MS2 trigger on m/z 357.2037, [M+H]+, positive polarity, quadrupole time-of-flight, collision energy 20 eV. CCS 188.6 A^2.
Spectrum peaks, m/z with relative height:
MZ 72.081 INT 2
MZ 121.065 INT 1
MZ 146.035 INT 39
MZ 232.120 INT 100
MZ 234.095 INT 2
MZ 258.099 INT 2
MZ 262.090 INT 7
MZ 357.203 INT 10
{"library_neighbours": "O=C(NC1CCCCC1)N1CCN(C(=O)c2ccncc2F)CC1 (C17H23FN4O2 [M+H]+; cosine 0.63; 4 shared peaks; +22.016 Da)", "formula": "C18H24N6O2", "rdbe": "10", "groups": "amide; urea; piperazine; pyrazole; pyrimidine", "smiles": "O=C(NC1CCCCC1)N1CCN(C(=O)c2cnn3cccnc23)CC1"}
